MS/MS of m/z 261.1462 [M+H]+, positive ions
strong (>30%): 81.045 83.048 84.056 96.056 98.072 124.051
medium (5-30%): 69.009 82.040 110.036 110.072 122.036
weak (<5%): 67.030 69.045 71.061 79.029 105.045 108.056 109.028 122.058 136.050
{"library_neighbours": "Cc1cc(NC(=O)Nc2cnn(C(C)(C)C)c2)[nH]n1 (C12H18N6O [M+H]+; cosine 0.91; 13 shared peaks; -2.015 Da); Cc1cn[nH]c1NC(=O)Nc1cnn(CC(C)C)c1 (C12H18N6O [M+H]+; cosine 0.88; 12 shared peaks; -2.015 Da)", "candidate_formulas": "C12H16N6O (+1.4 ppm), C14H22F2S (-8.1 ppm), C16H20O3 (-8.9 ppm); 14 CHNOPSFCl formulas within 10 ppm", "formula": "C12H16N6O", "fragments": "124.051 C5H6N3O+; 110.072 C5H8N3+; 110.036 C4H4N3O+; 98.072 C4H8N3+; 96.056 C4H6N3+; 84.056 C3H6N3+; 82.040 C3H4N3+; 81.045 C4H5N2+", "smiles": "Cn1ccc(NC(=O)Nc2ccnn2CC2CC2)n1", "instrument": "Bruker timsTOF Pro 2", "collision_energy": "60 eV", "ccs": "159.9"}
